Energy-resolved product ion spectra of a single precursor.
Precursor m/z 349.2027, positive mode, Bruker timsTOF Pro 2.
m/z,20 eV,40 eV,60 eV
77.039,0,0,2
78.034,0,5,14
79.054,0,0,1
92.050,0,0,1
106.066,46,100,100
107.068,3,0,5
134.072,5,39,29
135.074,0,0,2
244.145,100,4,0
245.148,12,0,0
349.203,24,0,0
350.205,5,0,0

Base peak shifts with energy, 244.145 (C14H18N3O+) first, then 106.066 (C7H8N+) at the top of the ramp.
{"adduct": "[M+H]+", "fragments": "244.145 C14H18N3O+; 134.072 C7H8N3+; 106.066 C7H8N+; 78.034 C5H4N+", "formula": "C21H24N4O", "name": "3-cyclobutyl-N-{1-[2-(pyridin-2-yl)ethyl]-1H-1,3-benzodiazol-2-yl}propanamide", "smiles": "n1c(NC(=O)CCC2CCC2)n(CCc2ccccn2)c2ccccc12"}
